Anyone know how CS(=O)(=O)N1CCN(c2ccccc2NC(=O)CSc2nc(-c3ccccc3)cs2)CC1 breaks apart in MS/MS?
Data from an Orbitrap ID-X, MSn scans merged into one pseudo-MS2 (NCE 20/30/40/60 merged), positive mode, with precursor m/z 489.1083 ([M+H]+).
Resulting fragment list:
mz: 234.0043, 206.0093, 296.1066, 489.1081, 102.9669, 256.1114, 147.0915, 72.0806, 91.0541, 161.0708, 203.9936, 119.0602, 133.0759, 58.9949, 175.0866, 44.9793
RelativeIntensity: 999, 581, 571, 375, 352, 199, 117, 83, 68, 67, 67, 60, 56, 56, 50, 46
annotation: C11H8NOS2+, C10H8NS2+, C13H18N3O3S+, C22H25N4O3S3+, -, C11H18N3O2S+, C9H11N2+, C4H10N+, -, C9H9N2O+, C10H6NS2+, C7H7N2+, C8H9N2+, C2H3S+, C10H11N2O+, CHS+
